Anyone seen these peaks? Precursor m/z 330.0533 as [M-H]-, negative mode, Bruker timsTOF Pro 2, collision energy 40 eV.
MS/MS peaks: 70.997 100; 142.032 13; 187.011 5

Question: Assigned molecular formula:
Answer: C13H12F3N3O2S
Question: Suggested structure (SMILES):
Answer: COCc1nc(C)c(C(=O)Nc2cc(C(F)(F)F)ccn2)s1
